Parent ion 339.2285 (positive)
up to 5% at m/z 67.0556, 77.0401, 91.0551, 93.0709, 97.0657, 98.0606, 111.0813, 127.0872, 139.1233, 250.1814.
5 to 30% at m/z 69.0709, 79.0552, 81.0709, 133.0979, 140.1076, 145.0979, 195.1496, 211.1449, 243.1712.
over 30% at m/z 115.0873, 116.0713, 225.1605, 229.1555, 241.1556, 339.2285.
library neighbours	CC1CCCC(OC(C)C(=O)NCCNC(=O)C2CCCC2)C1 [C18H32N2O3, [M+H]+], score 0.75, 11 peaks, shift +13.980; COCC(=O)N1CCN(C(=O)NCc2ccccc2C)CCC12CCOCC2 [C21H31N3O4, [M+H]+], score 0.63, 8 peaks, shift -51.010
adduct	[M+H]+
formula	C18H30N2O4
smiles	COCC(=O)N1CCN(C(=O)C2CC(C)C2)CCC12CCOCC2
instrument	Bruker timsTOF Pro 2
collision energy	20/40/60 eV combined
ccs	177.1
